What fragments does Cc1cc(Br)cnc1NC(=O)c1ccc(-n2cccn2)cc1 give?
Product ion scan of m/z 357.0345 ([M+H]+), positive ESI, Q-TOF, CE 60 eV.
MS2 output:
+++ [> 30 %]: 116.050 117.047 [C7H5N2+] 142.053 [C9H6N2+] 143.061 [C9H7N2+] 171.056 [C10H7N2O+]
++ [5–30 %]: 89.040 [C7H5+] 90.035 [C6H4N+] 91.042 [C6H5N+] 115.055 169.961 [C6H5BrN+]
+ [≤ 5 %]: 102.035 [C7H4N+] 142.949
